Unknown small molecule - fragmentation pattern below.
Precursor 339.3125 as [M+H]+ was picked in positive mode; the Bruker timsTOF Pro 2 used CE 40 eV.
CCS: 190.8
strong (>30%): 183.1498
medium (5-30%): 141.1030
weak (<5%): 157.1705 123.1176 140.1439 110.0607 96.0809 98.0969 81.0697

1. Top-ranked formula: C19H38N4O
2. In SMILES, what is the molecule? CC(C)N1CCCC(CNC(=O)NC2CC(C)(C)NC(C)(C)C2)C1
